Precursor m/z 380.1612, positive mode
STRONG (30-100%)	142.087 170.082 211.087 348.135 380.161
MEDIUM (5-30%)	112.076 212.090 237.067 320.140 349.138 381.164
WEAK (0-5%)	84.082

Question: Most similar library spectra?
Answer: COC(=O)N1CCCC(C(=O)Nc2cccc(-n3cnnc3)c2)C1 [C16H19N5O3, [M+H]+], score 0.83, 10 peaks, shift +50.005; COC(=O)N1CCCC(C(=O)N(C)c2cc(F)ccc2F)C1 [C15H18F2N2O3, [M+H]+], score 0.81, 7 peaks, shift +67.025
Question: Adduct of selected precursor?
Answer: [M+H]+
Question: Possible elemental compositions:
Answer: C21H21N3O4 (+1.9 ppm), C18H22F5NO2 (-8.3 ppm), C16H24ClF6N (+10.0 ppm); 93 CHNOPSFCl formulas within 10 ppm
Question: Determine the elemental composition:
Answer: C21H21N3O4
Question: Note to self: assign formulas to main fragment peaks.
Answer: 348.135 C20H18N3O3+, 211.087 C13H11N2O+, 142.087 C7H12NO2+
Question: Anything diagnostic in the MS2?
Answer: 84.082 = tetrahydropyridinium (piperidine type)
Question: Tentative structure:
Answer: COC(=O)N1CCCC(C(=O)Nc2ccc(-c3nc4ccccc4o3)cc2)C1
Question: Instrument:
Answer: Bruker timsTOF Pro 2
Question: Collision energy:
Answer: 20 eV
Question: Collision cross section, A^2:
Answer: 195.6
